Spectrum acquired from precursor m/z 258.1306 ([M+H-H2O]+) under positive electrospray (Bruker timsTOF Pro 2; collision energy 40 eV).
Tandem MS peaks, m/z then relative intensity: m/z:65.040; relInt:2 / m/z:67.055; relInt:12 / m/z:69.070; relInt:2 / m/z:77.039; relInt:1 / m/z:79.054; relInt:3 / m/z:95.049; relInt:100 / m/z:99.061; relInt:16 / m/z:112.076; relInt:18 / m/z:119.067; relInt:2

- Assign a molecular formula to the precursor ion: C13H18F2NO2+
- Can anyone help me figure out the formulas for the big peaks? 112.076 C6H10NO+; 99.061 C6H8F+; 95.049 C6H7O+; 79.054 C6H7+; 67.055 C5H7+
- Label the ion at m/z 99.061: C6H8F+
- The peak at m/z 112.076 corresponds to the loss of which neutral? C7H8F2O
- what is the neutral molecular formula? C13H19F2NO3
- Which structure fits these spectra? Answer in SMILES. O=C(NC1CCCC1C(=O)O)C1CCC(F)(F)CC1
